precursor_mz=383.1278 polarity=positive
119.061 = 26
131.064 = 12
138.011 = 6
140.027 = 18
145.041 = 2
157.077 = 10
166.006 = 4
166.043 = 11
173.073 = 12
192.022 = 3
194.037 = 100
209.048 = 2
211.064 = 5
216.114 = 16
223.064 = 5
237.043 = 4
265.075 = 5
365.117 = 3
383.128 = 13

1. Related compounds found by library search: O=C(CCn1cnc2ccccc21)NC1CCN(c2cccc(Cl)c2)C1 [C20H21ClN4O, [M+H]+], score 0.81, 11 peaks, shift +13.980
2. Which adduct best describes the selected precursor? [M+H]+
3. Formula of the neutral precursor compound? C20H19ClN4O2
4. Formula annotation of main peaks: 194.037 C10H9ClNO+, 166.043 C9H9ClN+, 140.027 C7H7ClN+
5. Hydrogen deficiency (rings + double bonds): 13
6. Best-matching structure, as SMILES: O=C(CCn1cnc2ccccc21)NC1CCN(c2ccc(Cl)cc2)C1=O
7. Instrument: Bruker timsTOF Pro 2
8. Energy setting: 40 eV
9. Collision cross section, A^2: 188.1
